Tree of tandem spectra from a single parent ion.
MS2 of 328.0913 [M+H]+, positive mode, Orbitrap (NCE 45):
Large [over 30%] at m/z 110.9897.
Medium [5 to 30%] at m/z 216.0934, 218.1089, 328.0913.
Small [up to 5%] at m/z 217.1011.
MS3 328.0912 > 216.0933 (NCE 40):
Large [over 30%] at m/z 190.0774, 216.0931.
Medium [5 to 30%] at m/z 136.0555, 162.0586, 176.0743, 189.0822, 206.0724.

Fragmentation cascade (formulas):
C17H15FN3OS+ -(C5H4OS)-> C12H11FN3+
Formula	C17H14FN3OS
Smiles	O=C(c1ccsc1)N1CCCn2cc(-c3ccccc3F)nc21
Name	2-(2-FLUOROPHENYL)-8-(THIOPHENE-3-CARBONYL)-5H,6H,7H,8H-IMIDAZO[1,2-A]PYRIMIDINE
